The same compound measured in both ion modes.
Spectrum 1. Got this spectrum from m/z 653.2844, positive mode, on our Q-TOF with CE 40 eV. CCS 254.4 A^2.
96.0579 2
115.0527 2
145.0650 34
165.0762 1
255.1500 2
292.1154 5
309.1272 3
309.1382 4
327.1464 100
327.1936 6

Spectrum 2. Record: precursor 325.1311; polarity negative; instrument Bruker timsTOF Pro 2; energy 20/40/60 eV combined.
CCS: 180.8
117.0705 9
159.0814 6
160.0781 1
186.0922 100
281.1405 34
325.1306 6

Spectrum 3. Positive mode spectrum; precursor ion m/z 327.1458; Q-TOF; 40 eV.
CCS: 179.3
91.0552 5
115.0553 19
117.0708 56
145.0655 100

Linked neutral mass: 326.1386 from 653.2844 as [2M+H]+, 326.1384 from 325.1311 as [M-H]-, 326.1385 from 327.1458 as [M+H]+
FORMULA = C17H18N4O3
FRAGMENTS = from the [2M+H]+ precursor, 327.1464 C17H19N4O3+, 145.0650 C10H9O+
SMILES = O=C(O)C1Cn2c(C)nnc2CN1C(=O)c1cccc2c1CCC2
